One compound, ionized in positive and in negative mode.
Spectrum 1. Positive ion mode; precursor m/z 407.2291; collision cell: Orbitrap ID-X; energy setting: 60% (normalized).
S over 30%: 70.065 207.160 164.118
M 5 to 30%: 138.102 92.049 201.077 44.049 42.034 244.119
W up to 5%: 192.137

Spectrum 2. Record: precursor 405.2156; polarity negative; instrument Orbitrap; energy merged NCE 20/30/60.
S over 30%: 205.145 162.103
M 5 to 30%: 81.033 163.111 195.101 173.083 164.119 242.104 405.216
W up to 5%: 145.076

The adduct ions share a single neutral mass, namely 406.2218 from 407.2291 as [M+H]+; 406.2229 from 405.2156 as [M-H]-.
formula	C21H26N8O
fragments	from the [M-H]- precursor, 205.145 C11H17N4-; 173.083 C9H9N4-; 163.111 C9H13N3-; 162.103 C9H12N3-; 81.033 C3H3N3-
smiles	CC1c2nnc(C3CCCC3)n2CCN1C(=O)Nc1ccn(Cc2ccncc2)n1
